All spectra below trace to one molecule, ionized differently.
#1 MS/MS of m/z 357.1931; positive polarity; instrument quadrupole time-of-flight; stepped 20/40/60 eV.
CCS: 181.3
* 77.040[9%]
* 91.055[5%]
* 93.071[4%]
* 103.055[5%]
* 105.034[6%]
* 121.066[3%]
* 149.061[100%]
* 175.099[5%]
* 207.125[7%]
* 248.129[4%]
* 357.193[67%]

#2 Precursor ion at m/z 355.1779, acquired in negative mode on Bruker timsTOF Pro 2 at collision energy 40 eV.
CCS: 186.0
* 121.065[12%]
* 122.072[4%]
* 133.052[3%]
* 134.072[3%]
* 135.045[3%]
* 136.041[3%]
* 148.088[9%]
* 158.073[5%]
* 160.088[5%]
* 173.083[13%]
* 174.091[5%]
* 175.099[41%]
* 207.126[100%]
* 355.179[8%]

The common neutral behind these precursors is 356.1858 from 357.1931 as [M+H]+; 356.1852 from 355.1779 as [M-H]-.
- Elemental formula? C19H24N4O3
- Fragment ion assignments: from the [M-H]- precursor, 207.126 C10H15N4O-, 175.099 C9H11N4-, 173.083 C9H9N4-, 148.088 C8H10N3-, 121.065 C8H9O-
- Any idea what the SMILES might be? n1[nH]c(C2CC(OC)CN2Cc2cccc3c2OCCO3)nc1C1CC1
